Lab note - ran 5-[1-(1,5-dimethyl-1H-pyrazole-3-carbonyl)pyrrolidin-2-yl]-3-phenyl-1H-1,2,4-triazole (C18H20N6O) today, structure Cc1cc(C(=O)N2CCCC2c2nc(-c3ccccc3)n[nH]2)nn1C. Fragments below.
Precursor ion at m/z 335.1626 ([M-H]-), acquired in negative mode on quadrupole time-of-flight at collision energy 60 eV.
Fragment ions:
102.0355:2 115.0421:6 116.0504:7 158.0716:5[C9H8N3-] 166.0648:3 183.0798:13 184.0881:100[C11H10N3-] 196.0879:12[C12H10N3-]
Collision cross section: 182.3
